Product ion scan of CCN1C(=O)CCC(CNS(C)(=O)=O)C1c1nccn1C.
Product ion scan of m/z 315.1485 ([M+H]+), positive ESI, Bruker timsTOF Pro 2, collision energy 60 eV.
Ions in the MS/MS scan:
82.066 28 C5H8N+
83.061 42 C4H7N2+
95.061 24 C5H7N2+
110.097 53 C7H12N+
118.054 22 C7H6N2+
121.077 62 C7H9N2+
126.092 24 C7H12NO+
133.077 100 C8H9N2+
135.092 34 C8H11N2+
138.092 38 C8H12NO+
147.093 32 C9H11N2+
162.103 21 C9H12N3+
CCS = 165.3
